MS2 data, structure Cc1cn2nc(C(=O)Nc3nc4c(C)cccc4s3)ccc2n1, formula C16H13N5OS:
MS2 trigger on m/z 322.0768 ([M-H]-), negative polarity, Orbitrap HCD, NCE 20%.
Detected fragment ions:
strong (>30%): 322.077 [C16H12N5OS-]
medium (5-30%): 132.056 [C7H6N3-]
